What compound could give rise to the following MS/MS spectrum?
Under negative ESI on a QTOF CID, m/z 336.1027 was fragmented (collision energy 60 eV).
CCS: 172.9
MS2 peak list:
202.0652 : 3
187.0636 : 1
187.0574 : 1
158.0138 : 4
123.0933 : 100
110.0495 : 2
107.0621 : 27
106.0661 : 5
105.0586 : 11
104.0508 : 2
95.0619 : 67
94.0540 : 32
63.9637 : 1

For [M-H]- the neutral molecule weighs 336.1027 + 1.0073 = 337.1100.
Accurate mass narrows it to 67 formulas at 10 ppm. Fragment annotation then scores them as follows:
C15H19N3O4S +1.0 ppm, 100%
C12H20FN3O5S -2.4 ppm, 100%
C10H20ClN7O2S +3.6 ppm, 100%
C13H24NO5PS -3.9 ppm, 100%
C9H20N7O3PS +4.1 ppm, 100%
Fragment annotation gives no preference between C15H19N3O4S and C12H20FN3O5S; C15H19N3O4S is the formula (+1.0 ppm, RDBE 8).
Observed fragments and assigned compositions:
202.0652 C7H12N3O2S-, loss of C8H6O2
123.0933 C7H11N2-, loss of C8H7NO4S
107.0621 C6H7N2-, loss of C9H11NO4S
106.0661 C7H8N-, loss of C8H10N2O4S
105.0586 C7H7N-, loss of C8H11N2O4S
95.0619 C5H7N2-, loss of C10H11NO4S
94.0540 C5H6N2-, loss of C10H12NO4S
Here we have 5-(1-ethyl-3,5-dimethyl-1H-pyrazole-4-sulfonamido)-2-methylbenzoic acid, C15H19N3O4S, whose SMILES is CCn1nc(C)c(S(=O)(=O)Nc2ccc(C)c(C(=O)O)c2)c1C.
